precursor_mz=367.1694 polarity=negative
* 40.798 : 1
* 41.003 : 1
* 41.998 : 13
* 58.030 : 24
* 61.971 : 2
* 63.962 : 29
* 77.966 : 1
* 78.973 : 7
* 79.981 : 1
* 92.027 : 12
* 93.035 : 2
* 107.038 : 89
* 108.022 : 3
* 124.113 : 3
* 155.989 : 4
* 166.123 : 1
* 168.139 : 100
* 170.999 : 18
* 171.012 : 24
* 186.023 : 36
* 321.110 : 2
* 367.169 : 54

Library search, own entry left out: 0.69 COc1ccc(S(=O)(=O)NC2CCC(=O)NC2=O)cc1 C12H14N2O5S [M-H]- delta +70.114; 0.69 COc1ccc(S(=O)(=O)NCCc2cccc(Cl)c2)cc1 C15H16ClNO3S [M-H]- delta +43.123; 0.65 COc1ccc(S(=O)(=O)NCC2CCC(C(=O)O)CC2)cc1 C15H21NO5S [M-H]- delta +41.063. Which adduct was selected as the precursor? [M-H]-. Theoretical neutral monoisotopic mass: 368.1770. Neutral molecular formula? C18H28N2O4S. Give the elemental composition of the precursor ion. C18H27N2O4S-. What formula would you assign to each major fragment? 186.023 C7H8NO3S-; 168.139 C10H18NO-; 107.038 C6H5NO-; 63.962 O2S-; 58.030 C2H4NO-. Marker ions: 41.998 = cyanate. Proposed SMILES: COc1ccc(S(=O)(=O)NCCC(=O)NC2CCCCCCC2)cc1. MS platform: Orbitrap ID-X, MSn scans merged into one pseudo-MS2. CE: merged NCE 20/40/45/60.
